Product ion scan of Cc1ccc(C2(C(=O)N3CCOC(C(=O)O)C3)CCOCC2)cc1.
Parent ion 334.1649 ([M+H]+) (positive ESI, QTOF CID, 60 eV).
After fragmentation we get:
Peak m/z  Relative intensity
145.1019  18
131.0860  23
130.0791  20
119.0862  40
117.0705  100
115.0556  39
105.0705  78
91.0549  32
Ion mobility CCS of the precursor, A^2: 170.0
